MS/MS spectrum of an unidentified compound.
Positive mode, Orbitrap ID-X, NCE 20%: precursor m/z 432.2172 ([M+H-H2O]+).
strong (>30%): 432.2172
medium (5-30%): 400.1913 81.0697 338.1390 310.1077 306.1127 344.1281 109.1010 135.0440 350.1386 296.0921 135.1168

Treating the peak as [M+H-H2O]+ leaves a neutral of 432.2172 + 17.0033 = 449.2205 Da.
Exam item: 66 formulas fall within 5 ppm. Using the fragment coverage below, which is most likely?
C18H33FN5O5P +0.3 ppm, 100%
C27H31NO5 +0.6 ppm, 100%
C20H31N7O3S -0.9 ppm, 100%
C25H33F2NO2S +1.1 ppm, 94%
C17H29F2N7O5 +1.5 ppm, 94%
Coverage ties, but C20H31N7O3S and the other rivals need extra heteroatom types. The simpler C27H31NO5 is right (+0.6 ppm; RDBE 13).
Breaking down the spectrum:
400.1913 C26H26NO3+, loss of methanol (CH4O)
344.1281 C22H18NO3+, loss of C5H12O
338.1390 C20H20NO4+, loss of C7H10
310.1077 C18H16NO4+, loss of C9H14
306.1127 C19H16NO3+, loss of C8H14O
109.1010 C8H13+, loss of C19H17NO4
81.0697 C6H9+, loss of C21H21NO4
Assign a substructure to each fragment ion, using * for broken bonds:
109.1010 *C(*)(C)CCC=C(C)C
81.0697 *CCC=C(C)C
Verdict: COc1ccc(C2(O)c3c(ccc4c3OC(C)(CCC=C(C)C)C=C4)NC(=O)C2OC)cc1 (formula C27H31NO5).
Likely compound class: Quinolines and derivatives / Phenylquinolines
